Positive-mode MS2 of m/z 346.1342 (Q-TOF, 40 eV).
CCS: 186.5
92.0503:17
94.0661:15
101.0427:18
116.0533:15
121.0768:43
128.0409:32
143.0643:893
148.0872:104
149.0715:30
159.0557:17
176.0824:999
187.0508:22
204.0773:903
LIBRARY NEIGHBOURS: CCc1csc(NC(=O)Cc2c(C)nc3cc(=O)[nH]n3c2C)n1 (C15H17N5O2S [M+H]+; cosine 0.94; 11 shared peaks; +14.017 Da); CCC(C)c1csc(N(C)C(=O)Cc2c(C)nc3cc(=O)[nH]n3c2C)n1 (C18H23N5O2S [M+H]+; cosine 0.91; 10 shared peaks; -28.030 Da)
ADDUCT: [M+H]+
NEUTRAL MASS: 345.1259
FORMULA: C16H19N5O2S
SMILES: CCc1nc(NC(=O)Cc2c(C)nc3cc(=O)[nH]n3c2C)sc1C
